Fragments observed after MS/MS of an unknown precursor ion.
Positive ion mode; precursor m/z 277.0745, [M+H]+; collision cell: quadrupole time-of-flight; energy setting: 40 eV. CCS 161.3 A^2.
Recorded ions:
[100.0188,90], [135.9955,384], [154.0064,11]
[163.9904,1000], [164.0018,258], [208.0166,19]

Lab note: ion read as [M+H]+, so M = 277.0745 - 1.0073 = 276.0672 Da.
46 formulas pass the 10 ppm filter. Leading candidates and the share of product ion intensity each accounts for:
C9H10F2N4O4 +0.8 ppm, 79%
C14H13ClN2O2 +2.4 ppm, 85%
C13H13N2O3P +3.1 ppm, 85%
Fragment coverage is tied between C14H13ClN2O2 and C13H13N2O3P; the assignment is C14H13ClN2O2 (+2.4 ppm, RDBE 9).
Fragment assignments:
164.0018 C9H5ClO+, loss of C5H9N2O
163.9904 C8H3ClNO+, loss of C6H11NO
135.9955 C7H3ClN+, loss of C7H11NO2
100.0188 C7H2N+, loss of C7H12ClNO2
Which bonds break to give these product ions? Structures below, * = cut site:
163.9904 *C(=O)c1cc(C#N)ccc1Cl
135.9955 *c1cc(C#N)ccc1Cl
100.0188 *c1ccc(C#N)cc1*
The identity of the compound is N#Cc1ccc(Cl)c(C(=O)N2CCOCC23CC3)c1, formula C14H13ClN2O2.
